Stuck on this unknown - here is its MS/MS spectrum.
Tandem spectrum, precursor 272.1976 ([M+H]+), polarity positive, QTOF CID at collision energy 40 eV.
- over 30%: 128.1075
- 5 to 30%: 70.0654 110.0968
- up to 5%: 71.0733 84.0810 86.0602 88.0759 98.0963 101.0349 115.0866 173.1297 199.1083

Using [M+H]+, the arithmetic 272.1976 - 1.0073 gives 271.1903 Da for M.
Against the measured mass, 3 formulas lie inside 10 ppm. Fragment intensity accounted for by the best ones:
C13H25N3O3 +2.7 ppm, 100%
C11H22FN7 -6.4 ppm, 97%
C13H25F4N -7.3 ppm, 3%
Annotation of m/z 173.1297 as C8H17N2O2+ requires C13H25N3O3; C11H22FN7 cannot supply it.
Selected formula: C13H25N3O3 (error +2.7 ppm, RDBE 3).
Fragments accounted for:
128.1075 C7H14NO+, loss of C6H12N2O2
110.0968 C7H12N+, loss of C6H14N2O3
70.0654 C4H8N+, loss of C9H18N2O3
Cleavage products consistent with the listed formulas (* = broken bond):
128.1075 *CN1CC(C)OC(C)C1
70.0654 *NC(C)(C)C
With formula C13H25N3O3, the structure that explains the spectrum is CC1CN(CC(=O)NC(=O)NC(C)(C)C)CC(C)O1.
